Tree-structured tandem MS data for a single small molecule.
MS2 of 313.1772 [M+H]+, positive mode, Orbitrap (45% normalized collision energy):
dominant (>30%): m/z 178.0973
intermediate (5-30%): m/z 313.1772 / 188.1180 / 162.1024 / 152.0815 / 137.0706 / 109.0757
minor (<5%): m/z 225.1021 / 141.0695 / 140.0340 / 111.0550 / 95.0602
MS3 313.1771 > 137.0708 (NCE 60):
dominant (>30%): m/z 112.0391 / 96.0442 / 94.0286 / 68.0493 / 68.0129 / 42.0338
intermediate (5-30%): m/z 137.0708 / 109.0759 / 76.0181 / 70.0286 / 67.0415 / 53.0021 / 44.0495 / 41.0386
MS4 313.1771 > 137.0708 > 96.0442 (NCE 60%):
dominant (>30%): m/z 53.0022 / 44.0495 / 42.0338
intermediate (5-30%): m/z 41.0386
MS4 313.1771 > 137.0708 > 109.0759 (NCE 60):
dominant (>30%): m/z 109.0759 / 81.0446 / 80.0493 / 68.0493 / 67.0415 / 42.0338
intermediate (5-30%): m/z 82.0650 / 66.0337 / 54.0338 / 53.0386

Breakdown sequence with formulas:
C16H21N6O+ -(C9H12N4)-> C7H9N2O+ -(C2H3N)-> C5H6NO+
C16H21N6O+ -(C9H12N4)-> C7H9N2O+ -(CO)-> C6H9N2+
1. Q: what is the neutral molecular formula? C16H20N6O
2. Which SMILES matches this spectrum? COc1cc(N2CCN(c3ccnc(C4CC4)n3)CC2)ncn1
3. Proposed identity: 2-Cyclopropyl-4-[4-(6-methoxypyrimidin-4-yl)piperazin-1-yl]pyrimidine
